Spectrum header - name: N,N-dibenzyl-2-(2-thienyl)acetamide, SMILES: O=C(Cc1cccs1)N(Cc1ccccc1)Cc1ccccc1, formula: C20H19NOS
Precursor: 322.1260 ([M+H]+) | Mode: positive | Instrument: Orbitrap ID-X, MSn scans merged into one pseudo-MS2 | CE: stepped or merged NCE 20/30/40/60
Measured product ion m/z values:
51.0229  0.05
63.0229  0.05
65.0385  0.45
79.0540  0.05
91.0540  1.00
106.0649  0.07
107.0489  0.05
120.0805  0.04
165.0698  0.15
166.0775  0.09
181.1011  0.17
322.1261  0.28
